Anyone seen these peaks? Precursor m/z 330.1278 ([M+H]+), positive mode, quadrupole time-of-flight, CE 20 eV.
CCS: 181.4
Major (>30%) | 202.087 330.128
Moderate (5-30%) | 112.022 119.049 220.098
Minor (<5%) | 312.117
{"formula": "C17H19N3O2S", "precursor_ion": "C17H20N3O2S+", "fragments": "202.087 C12H12NO2+; 119.049 C8H7O+; 112.022 C5H6NS+", "smiles": "Cc1csc(CNC(=O)c2cccc(CN3CCCC3=O)c2)n1"}
